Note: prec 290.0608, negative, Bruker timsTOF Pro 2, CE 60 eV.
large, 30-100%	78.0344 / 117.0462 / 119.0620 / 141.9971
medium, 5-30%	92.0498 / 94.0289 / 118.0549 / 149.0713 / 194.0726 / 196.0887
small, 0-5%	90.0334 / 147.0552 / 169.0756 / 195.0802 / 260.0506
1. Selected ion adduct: [M-H]-
2. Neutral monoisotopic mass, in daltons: 291.0678
3. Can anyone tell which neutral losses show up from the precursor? CH2O (formaldehyde) to 260.0506
4. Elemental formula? C13H13N3O3S
5. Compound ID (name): N-{5H,7H,8H-pyrano[4,3-b]pyridin-3-yl}pyridine-3-sulfonamide
6. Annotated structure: O=S(=O)(Nc1cnc2c(c1)COCC2)c1cccnc1
